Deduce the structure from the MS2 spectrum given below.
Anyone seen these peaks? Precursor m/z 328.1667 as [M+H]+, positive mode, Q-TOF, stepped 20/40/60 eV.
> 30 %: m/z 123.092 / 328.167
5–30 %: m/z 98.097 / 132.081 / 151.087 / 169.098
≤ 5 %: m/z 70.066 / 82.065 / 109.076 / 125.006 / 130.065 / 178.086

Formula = C18H21N3O3
Smiles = Cc1nn(C)c(C)c1CC(=O)N1Cc2ccccc2CC1C(=O)O
